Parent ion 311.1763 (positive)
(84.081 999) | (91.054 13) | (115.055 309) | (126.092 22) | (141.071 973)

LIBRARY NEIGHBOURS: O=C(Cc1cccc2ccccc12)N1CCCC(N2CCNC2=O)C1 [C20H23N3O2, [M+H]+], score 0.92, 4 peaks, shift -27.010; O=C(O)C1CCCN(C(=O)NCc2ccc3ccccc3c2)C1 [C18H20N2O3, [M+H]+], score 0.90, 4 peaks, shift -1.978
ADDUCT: [M+H]+
CANDIDATE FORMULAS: C11H24ClFN6O (+2.0 ppm), C19H22N2O2 (+2.9 ppm), C14H22F4N2O (+7.1 ppm), C14H20F2N6 (-8.8 ppm); 25 CHNOPSFCl formulas within 10 ppm
FORMULA: C19H22N2O2
SMILES: NC(=O)CC1CCCCN1C(=O)Cc1cccc2ccccc12
NAME: 2-{1-[2-(naphthalen-1-yl)acetyl]piperidin-2-yl}acetamide
INSTRUMENT: Bruker timsTOF Pro 2
COLLISION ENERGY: 60 eV
CCS: 170.6
